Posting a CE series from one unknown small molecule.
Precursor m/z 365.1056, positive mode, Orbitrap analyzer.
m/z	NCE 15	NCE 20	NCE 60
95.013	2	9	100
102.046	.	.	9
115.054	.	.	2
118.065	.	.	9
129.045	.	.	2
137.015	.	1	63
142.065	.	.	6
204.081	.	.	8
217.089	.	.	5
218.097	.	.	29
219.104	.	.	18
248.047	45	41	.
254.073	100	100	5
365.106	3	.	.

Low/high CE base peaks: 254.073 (C16H13ClN+) / 95.013 (C5H3O2+).
Adduct: [M+H]+
Formula: C21H17ClN2O2
Smiles: c1(C(CNC(=O)c2ccco2)c2ccccc2Cl)c[nH]c2ccccc12
